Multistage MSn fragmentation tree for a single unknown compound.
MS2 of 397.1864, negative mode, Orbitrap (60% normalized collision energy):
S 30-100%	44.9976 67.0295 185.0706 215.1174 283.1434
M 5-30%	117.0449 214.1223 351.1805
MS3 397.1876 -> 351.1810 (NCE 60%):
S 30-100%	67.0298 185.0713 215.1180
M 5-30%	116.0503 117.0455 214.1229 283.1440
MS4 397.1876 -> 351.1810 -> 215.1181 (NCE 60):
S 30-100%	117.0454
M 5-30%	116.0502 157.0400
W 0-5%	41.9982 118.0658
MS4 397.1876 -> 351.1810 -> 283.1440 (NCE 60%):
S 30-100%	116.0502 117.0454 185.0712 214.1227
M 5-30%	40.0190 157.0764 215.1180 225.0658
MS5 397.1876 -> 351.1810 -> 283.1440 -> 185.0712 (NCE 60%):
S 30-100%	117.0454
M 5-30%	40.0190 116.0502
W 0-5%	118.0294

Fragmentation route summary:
C21H25N4O4- -(CH2O2)-> C20H23N4O2- -(C3H4N2)-> C17H19N2O2- -(C6H10O)-> C11H9N2O-
What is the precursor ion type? [M+HCOO]-
Predicted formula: C20H24N4O2
Structural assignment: Cc1oc(-c2ccc(NC(=O)CC(C)(C)C)cc2)nc1Cn1cccn1
Substance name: 3,3-DIMETHYL-N-(4-{5-METHYL-4-[(1H-PYRAZOL-1-YL)METHYL]-1,3-OXAZOL-2-YL}PHENYL)BUTANAMIDE
